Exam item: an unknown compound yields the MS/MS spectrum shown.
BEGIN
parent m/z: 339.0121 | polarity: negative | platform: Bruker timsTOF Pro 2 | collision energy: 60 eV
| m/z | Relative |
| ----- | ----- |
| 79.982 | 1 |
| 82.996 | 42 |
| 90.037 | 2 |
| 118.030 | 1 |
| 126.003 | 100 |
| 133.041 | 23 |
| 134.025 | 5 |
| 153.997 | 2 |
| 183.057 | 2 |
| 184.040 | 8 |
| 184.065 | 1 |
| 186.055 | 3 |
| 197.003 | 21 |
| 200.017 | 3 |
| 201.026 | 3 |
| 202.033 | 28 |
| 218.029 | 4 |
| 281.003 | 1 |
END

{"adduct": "[M-H]-", "fragments": "202.033 C11H8NOS-, 201.026 C11H7NOS-, 197.003 C7H5N2O3S-, 126.003 C5H4NOS-, 82.996 C4H3S-", "formula": "C13H12N2O5S2", "rdbe": "9", "groups": "carboxylic acid, amide, sulfonamide, benzene ring, thiophene", "smiles": "O=C(O)CNS(=O)(=O)c1cccc(NC(=O)c2ccsc2)c1", "name": "2-[3-(thiophene-3-amido)benzenesulfonamido]acetic acid"}
